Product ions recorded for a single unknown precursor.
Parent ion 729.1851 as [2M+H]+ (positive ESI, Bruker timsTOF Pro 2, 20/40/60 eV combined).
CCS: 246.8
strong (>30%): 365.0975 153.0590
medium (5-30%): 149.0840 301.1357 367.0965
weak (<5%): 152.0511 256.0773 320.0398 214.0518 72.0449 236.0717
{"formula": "C17H17FN2O4S", "groups": "amide, aniline nitrogen, sulfonamide, benzene ring, aryl fluoride", "smiles": "O=S(=O)(c1cccc(C(=O)N(C)C)c1)N1CCOc2cccc(F)c21"}
